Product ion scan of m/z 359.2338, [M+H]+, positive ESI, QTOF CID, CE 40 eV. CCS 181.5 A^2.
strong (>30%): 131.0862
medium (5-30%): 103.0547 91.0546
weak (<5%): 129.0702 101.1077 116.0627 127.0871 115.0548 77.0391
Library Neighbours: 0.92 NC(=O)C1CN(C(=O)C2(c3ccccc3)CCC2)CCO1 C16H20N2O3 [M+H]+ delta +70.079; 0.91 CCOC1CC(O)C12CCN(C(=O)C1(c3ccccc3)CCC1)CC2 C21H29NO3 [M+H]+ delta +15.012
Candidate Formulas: C14H30N8OS (+0.5 ppm), C21H30N2O3 (+2.5 ppm), C19H27FN6 (-4.5 ppm), C26H30O (-8.8 ppm); 29 CHNOPSFCl formulas within 10 ppm
Formula: C21H30N2O3
Smiles: CC(C)COC(=O)N1CCCN(C(=O)C2(c3ccccc3)CCC2)CC1
